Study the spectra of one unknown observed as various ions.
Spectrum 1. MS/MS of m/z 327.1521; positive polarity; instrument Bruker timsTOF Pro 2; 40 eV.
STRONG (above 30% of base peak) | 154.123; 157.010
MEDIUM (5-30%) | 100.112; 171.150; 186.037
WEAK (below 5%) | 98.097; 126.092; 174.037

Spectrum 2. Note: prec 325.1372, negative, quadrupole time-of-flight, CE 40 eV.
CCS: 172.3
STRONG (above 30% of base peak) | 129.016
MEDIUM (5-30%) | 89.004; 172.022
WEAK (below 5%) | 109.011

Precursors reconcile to 326.1448 from 327.1521 as [M+H]+; 326.1445 from 325.1372 as [M-H]-.
FORMULA: C16H20F2N2O3
FRAGMENTS: from the [M+H]+ precursor, 186.037 C8H6F2NO2+, 171.150 C9H19N2O+, 157.010 C7H3F2O2+, 154.123 C9H16NO+, 100.112 C6H14N+
SMILES: O=C(NCCC(=O)N1CCCCCC1)c1c(O)cc(F)cc1F
NAME: N-[3-(azepan-1-yl)-3-oxopropyl]-2,4-difluoro-6-hydroxybenzamide
